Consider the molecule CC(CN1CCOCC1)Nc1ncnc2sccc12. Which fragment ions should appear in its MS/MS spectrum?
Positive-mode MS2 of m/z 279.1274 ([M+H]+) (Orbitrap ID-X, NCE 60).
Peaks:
42.034 36
56.049 24
58.065 213
84.080 30
110.006 31
128.107 125
135.001 168
151.019 64
151.032 185
152.027 129
176.028 62
192.059 999
